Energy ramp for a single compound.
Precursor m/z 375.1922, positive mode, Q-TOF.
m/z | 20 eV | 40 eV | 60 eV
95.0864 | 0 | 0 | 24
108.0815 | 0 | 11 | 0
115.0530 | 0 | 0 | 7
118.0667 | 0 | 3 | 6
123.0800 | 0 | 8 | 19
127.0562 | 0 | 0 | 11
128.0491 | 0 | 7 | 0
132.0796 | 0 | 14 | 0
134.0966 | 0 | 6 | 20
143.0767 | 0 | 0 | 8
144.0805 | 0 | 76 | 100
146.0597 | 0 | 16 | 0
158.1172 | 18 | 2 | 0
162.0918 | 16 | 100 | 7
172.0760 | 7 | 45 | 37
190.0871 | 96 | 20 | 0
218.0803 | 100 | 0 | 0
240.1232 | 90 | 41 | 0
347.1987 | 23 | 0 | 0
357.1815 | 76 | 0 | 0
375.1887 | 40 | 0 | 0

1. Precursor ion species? [M+H-NH3]+
2. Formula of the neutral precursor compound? C21H25N7O
3. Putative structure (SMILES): CCc1c(NC(=O)N2CCN(c3cccnn3)CC2)cnn1-c1cccc(C)c1
